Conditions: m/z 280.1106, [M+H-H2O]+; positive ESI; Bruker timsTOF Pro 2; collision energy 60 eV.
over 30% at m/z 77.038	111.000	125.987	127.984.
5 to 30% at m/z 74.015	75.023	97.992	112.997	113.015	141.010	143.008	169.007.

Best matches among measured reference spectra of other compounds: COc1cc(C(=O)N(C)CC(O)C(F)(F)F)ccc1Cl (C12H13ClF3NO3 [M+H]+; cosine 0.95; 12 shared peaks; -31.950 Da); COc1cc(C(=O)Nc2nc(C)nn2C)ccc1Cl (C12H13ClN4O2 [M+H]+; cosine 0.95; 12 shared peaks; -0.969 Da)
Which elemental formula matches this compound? C15H20ClNO3
Molecular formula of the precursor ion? C15H19ClNO2+
Any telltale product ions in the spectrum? 77.038 = phenyl
Connectivity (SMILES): COc1cc(C(=O)N2CCCC2C(C)(C)O)ccc1Cl
